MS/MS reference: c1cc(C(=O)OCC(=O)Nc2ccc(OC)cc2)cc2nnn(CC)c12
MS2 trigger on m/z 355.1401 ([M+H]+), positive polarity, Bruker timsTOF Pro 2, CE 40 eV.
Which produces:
TALL [above 30% of base peak] at m/z 118.0292 [C7H4NO+], 164.0460 [C7H6N3O2+], 192.0772 [C9H10N3O2+].
MEDIUM [5-30%] at m/z 90.0342 [C6H4N+], 146.0355 [C7H4N3O+], 174.0667 [C9H8N3O+].
SHORT [below 5%] at m/z 136.0761 [C8H10NO+].
Collision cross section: 188.0
